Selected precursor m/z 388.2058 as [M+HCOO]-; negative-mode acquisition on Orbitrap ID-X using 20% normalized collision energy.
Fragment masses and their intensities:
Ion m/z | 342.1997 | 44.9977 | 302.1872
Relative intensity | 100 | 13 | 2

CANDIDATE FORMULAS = C18H31FNO2P (-0.1 ppm), C19H31ClFNO (-0.7 ppm), C17H27F2N3O2 (+1.4 ppm), C12H28ClF2N7 (+3.8 ppm), C20H26FN3O (+4.7 ppm); 13 CHNOPSFCl formulas within 5 ppm
FORMULA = C17H27F2N3O2
FRAGMENTS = 342.1997 C17H26F2N3O2-
SMILES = CC(C)Cn1ncc(C(=O)NCC2(O)CCCCCC2)c1C(F)F
